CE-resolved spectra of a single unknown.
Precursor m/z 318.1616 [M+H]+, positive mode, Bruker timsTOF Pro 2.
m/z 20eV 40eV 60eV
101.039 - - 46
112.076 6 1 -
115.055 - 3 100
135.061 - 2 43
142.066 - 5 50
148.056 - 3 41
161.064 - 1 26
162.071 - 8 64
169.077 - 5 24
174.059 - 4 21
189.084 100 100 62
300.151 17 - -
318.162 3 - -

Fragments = 300.151 C17H19FN3O+, 189.084 C11H10FN2+, 174.059 C10H7FN2+, 162.071 C10H9FN+, 161.064 C10H8FN+, 148.056 C9H7FN+, 101.039 C8H5+
Formula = C17H20FN3O2
Smiles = CC(NC(=O)C1CC(C)(O)C1)c1ccc(-n2cccn2)c(F)c1
